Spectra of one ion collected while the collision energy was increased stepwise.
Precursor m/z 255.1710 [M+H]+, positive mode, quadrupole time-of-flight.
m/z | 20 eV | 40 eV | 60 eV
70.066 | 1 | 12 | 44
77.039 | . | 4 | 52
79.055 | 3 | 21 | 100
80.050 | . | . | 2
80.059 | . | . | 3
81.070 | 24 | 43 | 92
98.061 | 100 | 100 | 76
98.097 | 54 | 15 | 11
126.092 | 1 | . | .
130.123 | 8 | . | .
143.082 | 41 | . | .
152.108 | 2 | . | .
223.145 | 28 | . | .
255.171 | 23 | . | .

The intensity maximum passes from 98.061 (C5H8NO+) at low energy to 79.055 (C6H7+) at high energy.
fragments	223.145 C12H19N2O2+; 143.082 C6H11N2O2+; 98.097 C6H12N+; 98.061 C5H8NO+; 81.070 C6H9+; 79.055 C6H7+; 77.039 C6H5+; 70.066 C4H8N+
formula	C13H22N2O3
smiles	C1(=O)CCCC(C(=O)NCC2(COC)CCC2)N1
